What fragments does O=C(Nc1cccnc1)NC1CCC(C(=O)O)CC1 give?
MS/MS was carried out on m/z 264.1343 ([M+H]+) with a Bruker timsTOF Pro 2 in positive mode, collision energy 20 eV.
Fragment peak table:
95.060 <20>
121.040 <100>
127.076 <6>
144.102 <8>
264.135 <70>
CCS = 171.1
